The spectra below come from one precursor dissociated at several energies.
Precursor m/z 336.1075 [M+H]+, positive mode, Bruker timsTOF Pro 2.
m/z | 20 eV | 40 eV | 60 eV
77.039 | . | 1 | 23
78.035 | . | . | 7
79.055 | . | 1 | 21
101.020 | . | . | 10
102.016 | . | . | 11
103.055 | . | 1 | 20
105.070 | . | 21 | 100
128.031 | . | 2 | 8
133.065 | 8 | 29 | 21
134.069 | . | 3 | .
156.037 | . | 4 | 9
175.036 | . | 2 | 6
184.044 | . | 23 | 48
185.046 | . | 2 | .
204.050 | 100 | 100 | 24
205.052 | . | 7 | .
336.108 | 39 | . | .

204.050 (C6H5F3N5+) is most intense at low collision energy but is overtaken by 105.070 (C8H9+) at high collision energy.
fragments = 204.050 C6H5F3N5+, 133.065 C9H9O+, 105.070 C8H9+
formula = C15H12F3N5O
smiles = FC(F)(F)c1nnc2ccc(NC3CCOc4ccccc43)nn12
name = N-(3,4-dihydro-2H-1-benzopyran-4-yl)-3-(trifluoromethyl)-[1,2,4]triazolo[4,3-b]pyridazin-6-amine
